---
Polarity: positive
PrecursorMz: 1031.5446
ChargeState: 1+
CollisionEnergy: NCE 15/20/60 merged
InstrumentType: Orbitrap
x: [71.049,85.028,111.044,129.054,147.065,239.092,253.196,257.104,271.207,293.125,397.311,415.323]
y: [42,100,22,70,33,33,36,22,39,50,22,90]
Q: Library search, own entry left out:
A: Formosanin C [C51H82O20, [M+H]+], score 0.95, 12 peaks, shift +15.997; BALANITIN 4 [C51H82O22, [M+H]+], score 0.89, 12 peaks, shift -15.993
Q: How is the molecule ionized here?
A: [M+H]+
Q: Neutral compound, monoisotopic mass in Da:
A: 1030.5349
Q: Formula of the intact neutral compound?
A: C51H82O21
Q: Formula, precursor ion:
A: C51H83O21+
Q: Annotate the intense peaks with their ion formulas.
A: 147.065 C6H11O4+; 129.054 C6H9O3+; 111.044 C6H7O2+; 85.028 C4H5O2+; 71.049 C4H7O+
Q: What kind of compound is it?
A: Lipids and lipid-like molecules > Steroids and steroid derivatives > Steroidal glycosides
Q: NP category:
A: Terpenoids; Steroids; Furostane steroids
Q: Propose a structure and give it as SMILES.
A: CC1=C(CCC(C)COC2OC(CO)C(O)C(O)C2O)OC2CC3C4CC=C5CC(OC6OC(CO)C(OC7OC(C)C(O)C(O)C7O)C(O)C6OC6OC(C)C(O)C(O)C6O)CCC5(C)C4CCC3(C)C12
Q: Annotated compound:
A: Pseudoprotodioscin
Q: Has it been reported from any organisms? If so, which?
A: Smilax china, Dioscorea panthaica and 9 more
